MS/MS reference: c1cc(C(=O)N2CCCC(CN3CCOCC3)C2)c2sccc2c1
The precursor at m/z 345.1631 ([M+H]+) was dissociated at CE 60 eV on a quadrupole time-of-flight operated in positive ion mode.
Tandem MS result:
strong (>30%): 133.011 161.006
medium (5-30%): 89.039 151.022
weak (<5%): 100.077
Collision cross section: 177.0
